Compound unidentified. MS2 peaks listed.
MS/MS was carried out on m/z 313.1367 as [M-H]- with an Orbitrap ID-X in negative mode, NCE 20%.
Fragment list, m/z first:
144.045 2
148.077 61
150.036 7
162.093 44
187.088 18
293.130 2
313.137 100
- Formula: C18H19FN2O2
- Report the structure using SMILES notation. O=C(COc1ccnc2c1CCCC2)NCc1ccccc1F
